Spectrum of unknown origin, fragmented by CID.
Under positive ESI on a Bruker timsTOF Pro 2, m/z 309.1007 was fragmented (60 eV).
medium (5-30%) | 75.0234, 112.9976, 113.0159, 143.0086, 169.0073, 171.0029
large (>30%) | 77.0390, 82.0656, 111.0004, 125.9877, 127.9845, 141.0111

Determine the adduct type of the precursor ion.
[M+H]+
Monoisotopic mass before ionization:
308.0928
Can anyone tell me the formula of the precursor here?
C15H18ClN2O3+
Annotate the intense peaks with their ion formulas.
141.0111 C7H6ClO+; 125.9877 C6H3ClO+; 111.0004 C6H4Cl+; 82.0656 C5H8N+; 77.0390 C6H5+
What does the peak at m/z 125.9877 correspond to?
C6H3ClO+
Fragment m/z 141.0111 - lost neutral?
C8H12N2O2
Key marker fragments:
77.0390 = phenyl
What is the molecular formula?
C15H17ClN2O3
DBE:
8
What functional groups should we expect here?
amide; methoxy; benzene ring; aryl chloride
Can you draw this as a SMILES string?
COc1cc(C(=O)NCCc2c(C)noc2C)ccc1Cl
Title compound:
4-chloro-N-[2-(3,5-dimethyl-1,2-oxazol-4-yl)ethyl]-3-methoxybenzamide
